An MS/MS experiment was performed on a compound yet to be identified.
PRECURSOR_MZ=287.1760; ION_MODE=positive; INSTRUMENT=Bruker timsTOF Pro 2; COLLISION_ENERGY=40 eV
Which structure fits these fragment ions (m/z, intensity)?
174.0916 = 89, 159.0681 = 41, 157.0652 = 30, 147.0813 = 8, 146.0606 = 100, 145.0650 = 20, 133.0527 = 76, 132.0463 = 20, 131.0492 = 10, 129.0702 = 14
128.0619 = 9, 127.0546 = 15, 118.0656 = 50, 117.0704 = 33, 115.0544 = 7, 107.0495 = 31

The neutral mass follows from [M+H]+ as 287.1760 - 1.0073 = 286.1687 Da.
How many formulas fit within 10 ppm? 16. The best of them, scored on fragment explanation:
C8H24FN6O2P +1.7 ppm, 73%
C17H22N2O2 +2.1 ppm, 96%
C12H23ClN6 +5.1 ppm, 77%
Fragment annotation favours C17H22N2O2, with a +2.1 ppm error and RDBE of 8.
Observed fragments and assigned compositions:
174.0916 C11H12NO+, loss of C6H11NO
159.0681 C10H9NO+, loss of C7H14NO
146.0606 C9H8NO+, loss of C8H15NO
133.0527 C8H7NO+, loss of C9H16NO
118.0656 C8H8N+, loss of C9H15NO2
117.0704 C9H9+, loss of C8H14N2O2
107.0495 C7H7O+, loss of C10H16N2O
Each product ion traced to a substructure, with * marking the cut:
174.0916 *Cc1cccc(OCCCC#N)c1
159.0681 *c1cccc(OCCCC#N)c1
The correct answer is 4-[3-({7-hydroxy-5-azaspiro[2.4]heptan-5-yl}methyl)phenoxy]butanenitrile, C17H22N2O2, SMILES N#CCCCOc1cccc(CN2CC(O)C3(CC3)C2)c1.
